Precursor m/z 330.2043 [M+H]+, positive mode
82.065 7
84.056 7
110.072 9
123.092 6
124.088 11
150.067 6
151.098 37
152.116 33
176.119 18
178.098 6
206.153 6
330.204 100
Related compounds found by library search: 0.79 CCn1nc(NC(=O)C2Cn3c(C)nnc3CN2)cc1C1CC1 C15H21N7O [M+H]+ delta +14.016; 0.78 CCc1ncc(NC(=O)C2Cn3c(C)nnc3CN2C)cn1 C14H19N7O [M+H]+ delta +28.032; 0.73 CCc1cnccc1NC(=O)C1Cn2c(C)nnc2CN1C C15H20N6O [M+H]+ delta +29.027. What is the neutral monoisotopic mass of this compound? 329.1964. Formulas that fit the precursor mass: C16H23N7O (+1.9 ppm), C15H28ClN5O (-3.7 ppm), C10H25F2N7O3 (-5.1 ppm), C20H27NO3 (-6.3 ppm); 23 CHNOPSFCl formulas within 10 ppm. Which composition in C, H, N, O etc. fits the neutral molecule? C16H23N7O. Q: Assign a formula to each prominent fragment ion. 176.119 C10H14N3+; 151.098 C7H11N4+; 124.088 C6H10N3+. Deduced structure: CCn1nc(NC(=O)C2Cn3c(C)nnc3CN2C)cc1C1CC1. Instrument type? Bruker timsTOF Pro 2. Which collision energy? stepped 20/40/60 eV. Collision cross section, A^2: 183.9.
